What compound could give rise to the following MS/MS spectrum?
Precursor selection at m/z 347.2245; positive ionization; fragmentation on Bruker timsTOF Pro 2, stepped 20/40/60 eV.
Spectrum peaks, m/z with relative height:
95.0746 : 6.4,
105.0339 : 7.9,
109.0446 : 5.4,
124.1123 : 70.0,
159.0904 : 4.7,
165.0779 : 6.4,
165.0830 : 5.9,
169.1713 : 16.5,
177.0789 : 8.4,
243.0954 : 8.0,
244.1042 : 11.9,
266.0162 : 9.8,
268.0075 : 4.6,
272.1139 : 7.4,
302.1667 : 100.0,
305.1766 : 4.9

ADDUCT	[M+H]+
FORMULA	C19H27FN4O
SMILES	Cc1ccc(-c2noc(C(C)N3CCC(CN(C)C)CC3)n2)cc1F
